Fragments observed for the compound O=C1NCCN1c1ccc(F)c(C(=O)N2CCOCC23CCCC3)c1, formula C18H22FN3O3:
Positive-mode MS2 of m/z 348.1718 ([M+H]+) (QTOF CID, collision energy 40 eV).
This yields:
m/z  Relative intensity [%]
251.094  6
250.099  19
207.057  100
206.073  22
179.062  19
136.056  3
109.045  3
81.070  5
